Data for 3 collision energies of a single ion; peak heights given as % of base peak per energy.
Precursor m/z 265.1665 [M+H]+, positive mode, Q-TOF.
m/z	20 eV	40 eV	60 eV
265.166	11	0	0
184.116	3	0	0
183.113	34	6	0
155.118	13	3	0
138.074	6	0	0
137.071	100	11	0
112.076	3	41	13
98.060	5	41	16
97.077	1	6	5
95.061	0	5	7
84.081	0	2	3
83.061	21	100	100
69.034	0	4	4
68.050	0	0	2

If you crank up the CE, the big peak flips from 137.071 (C7H9N2O+) to 83.061 (C4H7N2+).
1. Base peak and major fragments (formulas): 183.113 C9H15N2O2+; 155.118 C8H15N2O+; 137.071 C7H9N2O+; 112.076 C6H10NO+; 98.060 C5H8NO+; 83.061 C4H7N2+
2. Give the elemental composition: C13H20N4O2
3. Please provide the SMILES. Cc1cnn(CCC(=O)N2CCNC(=O)C2(C)C)c1
4. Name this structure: 3,3-dimethyl-4-[3-(4-methyl-1H-pyrazol-1-yl)propanoyl]piperazin-2-one
